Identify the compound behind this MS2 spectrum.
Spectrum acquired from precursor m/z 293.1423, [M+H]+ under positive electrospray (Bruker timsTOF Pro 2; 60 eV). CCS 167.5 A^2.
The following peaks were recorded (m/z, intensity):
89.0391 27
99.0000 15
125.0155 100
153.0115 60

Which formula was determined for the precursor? C16H22ClN2O+. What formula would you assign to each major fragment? 153.0115 C8H6ClO+, 125.0155 C7H6Cl+, 89.0391 C7H5+. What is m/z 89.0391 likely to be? C7H5+. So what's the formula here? C16H21ClN2O. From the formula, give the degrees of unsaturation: 7. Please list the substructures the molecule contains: amide; tertiary amine; benzene ring; pyrrolidine; aryl chloride. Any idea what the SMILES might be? C1CN(C2CC2)CC1CNC(=O)c1ccc(C)cc1Cl.
